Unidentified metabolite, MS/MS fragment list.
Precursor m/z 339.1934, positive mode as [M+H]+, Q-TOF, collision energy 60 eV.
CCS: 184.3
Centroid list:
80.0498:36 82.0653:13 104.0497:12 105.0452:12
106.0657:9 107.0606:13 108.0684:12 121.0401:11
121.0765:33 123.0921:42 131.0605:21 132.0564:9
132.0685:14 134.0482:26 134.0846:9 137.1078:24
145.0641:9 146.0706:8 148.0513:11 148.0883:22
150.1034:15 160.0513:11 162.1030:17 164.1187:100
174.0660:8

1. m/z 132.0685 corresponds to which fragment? C8H8N2+
2. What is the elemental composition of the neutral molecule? C18H22N6O
3. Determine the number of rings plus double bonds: 11
4. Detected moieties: aniline nitrogen; benzene ring; piperazine; imidazole; pyrimidine
5. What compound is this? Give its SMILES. Cc1nc(C)c(C)c(N2CCN(c3cccc4[nH]c(=O)[nH]c34)CC2)n1
